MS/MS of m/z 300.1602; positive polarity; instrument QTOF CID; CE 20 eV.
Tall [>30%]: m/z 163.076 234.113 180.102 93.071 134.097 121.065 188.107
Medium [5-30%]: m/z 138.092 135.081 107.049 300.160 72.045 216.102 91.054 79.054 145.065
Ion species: [M+H]+. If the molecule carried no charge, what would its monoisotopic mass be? 299.1521. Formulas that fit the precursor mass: C11H21N7OS (+0.3 ppm), C18H21NO3 (+2.6 ppm), C10H26ClN5OS (-5.8 ppm); 25 CHNOPSFCl formulas within 10 ppm. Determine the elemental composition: C18H21NO3. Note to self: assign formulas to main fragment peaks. 234.113 C13H16NO3+, 180.102 C10H14NO2+, 163.076 C10H11O2+, 134.097 C9H12N+, 93.071 C7H9+. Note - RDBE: 9. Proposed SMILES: CCC(NC(=O)C1CC2C=CC1C2)(C(=O)O)c1ccccc1.
